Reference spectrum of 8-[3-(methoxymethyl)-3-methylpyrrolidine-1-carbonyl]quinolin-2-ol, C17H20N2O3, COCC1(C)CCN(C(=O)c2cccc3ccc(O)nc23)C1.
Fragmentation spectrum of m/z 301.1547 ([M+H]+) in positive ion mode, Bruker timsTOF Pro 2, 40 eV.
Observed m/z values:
'172.0400': 100 [C10H6NO2+]
'116.0499': 20 [C8H6N+]
'144.0448': 9 [C9H6NO+]
'89.0386': 2
